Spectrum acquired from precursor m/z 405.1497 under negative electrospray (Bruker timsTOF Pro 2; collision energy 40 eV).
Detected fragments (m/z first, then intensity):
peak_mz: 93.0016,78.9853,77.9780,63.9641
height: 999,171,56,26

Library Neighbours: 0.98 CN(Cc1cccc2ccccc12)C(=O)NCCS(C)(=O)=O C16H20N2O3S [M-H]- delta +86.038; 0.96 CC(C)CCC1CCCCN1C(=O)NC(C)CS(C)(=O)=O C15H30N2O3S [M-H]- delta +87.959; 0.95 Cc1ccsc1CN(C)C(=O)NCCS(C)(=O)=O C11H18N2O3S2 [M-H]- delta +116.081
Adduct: [M+HCOO]-
Formula: C19H24N2O3S
Smiles: CS(=O)(=O)CCNC(=O)N1CCC(c2cccc3ccccc23)CC1
